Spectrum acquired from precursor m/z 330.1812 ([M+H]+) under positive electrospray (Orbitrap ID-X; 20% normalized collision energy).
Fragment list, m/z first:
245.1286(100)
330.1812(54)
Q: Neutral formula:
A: C18H23N3O3
Q: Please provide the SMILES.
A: C1c2c(c(C)nc3c(OC)cc(OC)cc23)CN1C(=O)NC(C)C
